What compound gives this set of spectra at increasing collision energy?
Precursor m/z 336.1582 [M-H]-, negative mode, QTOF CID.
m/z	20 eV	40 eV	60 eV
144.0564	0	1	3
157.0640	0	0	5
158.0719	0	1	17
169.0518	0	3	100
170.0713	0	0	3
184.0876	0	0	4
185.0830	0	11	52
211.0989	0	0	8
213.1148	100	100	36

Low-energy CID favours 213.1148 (C12H13N4-), whereas high-energy CID favours 169.0518 (C9H5N4-).
FRAGMENTS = 213.1148 C12H13N4-, 185.0830 C10H9N4-, 169.0518 C9H5N4-, 158.0719 C9H8N3-
FORMULA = C17H19N7O
SMILES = Cn1ccc(NC(=O)N2CCCC2c2nc(-c3ccccc3)n[nH]2)n1
